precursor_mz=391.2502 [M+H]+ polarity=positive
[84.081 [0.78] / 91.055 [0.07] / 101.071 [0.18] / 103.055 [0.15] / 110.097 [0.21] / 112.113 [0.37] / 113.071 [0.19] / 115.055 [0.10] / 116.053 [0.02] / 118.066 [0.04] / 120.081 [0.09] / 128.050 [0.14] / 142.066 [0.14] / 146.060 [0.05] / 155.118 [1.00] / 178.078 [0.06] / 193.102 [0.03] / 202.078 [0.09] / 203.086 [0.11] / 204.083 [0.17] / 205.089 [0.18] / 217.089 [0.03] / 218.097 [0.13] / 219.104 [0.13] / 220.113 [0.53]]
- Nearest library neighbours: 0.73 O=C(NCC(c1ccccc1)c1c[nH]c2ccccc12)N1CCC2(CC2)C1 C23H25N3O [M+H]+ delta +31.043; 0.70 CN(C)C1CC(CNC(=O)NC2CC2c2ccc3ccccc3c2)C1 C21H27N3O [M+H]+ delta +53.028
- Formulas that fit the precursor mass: C24H30N4O (+2.5 ppm), C19H36FN2O3P (-4.7 ppm), C16H31FN6O4 (+9.8 ppm); 39 CHNOPSFCl formulas within 10 ppm
- Neutral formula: C24H30N4O
- What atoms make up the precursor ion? C24H31N4O+
- Which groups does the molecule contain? tertiary amine, urea, benzene ring, indole, pyrrolidine
- Compound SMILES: O=C(NCCCN1CCCC1)NCC(c1ccccc1)c1c[nH]c2ccccc12
- What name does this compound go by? 1-[2-(1H-indol-3-yl)-2-phenylethyl]-3-[3-(pyrrolidin-1-yl)propyl]urea
- Instrument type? Bruker timsTOF Pro 2
- Energy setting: 60 eV
- Collision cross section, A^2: 195.8
